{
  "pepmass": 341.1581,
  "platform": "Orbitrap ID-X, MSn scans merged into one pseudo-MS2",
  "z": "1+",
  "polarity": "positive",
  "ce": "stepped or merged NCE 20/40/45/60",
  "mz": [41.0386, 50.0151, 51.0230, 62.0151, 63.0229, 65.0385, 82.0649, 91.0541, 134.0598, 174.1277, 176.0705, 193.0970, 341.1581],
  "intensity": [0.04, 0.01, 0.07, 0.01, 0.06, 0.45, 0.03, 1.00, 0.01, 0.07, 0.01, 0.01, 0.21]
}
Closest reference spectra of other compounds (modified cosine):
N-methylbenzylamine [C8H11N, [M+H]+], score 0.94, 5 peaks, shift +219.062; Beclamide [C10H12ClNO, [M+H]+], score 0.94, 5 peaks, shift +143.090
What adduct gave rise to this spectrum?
[M+H]+
Possible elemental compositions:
C16H19F3N4O (-0.8 ppm), C11H25N4O6P (-1.0 ppm), C14H24N6S2 (+1.3 ppm), C8H21ClF4N8 (-1.6 ppm), C13H29ClN4S2 (-4.1 ppm); 26 CHNOPSFCl formulas within 5 ppm
What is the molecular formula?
C16H19F3N4O
Top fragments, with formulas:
174.1277 C12H16N+, 91.0541 C7H7+, 65.0385 C5H5+, 63.0229 C5H3+, 51.0230 C4H3+, 41.0386 C3H5+
Neutral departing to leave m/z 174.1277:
C4H4F3N3O
Annotated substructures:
tertiary amine, benzene ring, piperidine, trifluoromethyl
Please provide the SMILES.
Cn1c(C(F)(F)F)nn(C2CCN(Cc3ccccc3)CC2)c1=O
